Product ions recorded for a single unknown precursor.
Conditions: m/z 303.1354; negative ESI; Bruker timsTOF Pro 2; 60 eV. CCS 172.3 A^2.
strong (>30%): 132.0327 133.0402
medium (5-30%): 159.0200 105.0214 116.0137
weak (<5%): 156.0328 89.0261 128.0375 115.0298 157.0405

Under [M-H]-, neutral M equals 303.1354 + 1.0073 = 304.1427 Da.
Mass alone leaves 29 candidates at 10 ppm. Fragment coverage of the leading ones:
C16H20N2O4 +1.2 ppm, 100%
C17H16N6 -3.2 ppm, 92%
C12H24F3O3P +3.8 ppm, 93%
C14H17FN6O -6.9 ppm, 100%
Result: C16H20N2O4 (+1.2 ppm, RDBE 8). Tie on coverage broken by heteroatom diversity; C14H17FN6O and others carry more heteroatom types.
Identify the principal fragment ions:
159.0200 C8H3N2O2-, loss of C8H16O2
133.0402 C7H5N2O-, loss of C9H14O3
132.0327 C7H4N2O-, loss of C9H15O3
116.0137 C7H2NO-, loss of C9H17NO3
Parts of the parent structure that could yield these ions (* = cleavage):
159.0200 *Oc1ccc(C#N)cc1NC(*)=O
133.0402 *Nc1cc(C#N)ccc1O*
132.0327 *Nc1cc(C#N)ccc1O*
116.0137 *Oc1ccc(C#N)cc1*
Confirmed: CCOc1ccc(C#N)cc1NC(=O)CC(C)(C)CC(=O)O (C16H20N2O4).
